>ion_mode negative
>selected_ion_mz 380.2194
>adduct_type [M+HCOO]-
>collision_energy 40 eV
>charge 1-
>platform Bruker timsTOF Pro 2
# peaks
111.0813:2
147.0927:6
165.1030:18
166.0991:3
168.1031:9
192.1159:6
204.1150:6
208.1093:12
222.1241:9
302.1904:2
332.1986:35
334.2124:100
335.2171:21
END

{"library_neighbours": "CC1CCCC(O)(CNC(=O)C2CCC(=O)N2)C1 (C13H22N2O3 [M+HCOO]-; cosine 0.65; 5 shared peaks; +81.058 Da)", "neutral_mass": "335.2209", "formula": "C18H29N3O3", "fragments": "334.2124 C18H28N3O3-, 208.1093 C10H14N3O2-, 165.1030 C9H13N2O-", "smiles": "Cn1cc(C(=O)NCC(O)C2CCCCC2)c(C2CCOCC2)n1"}
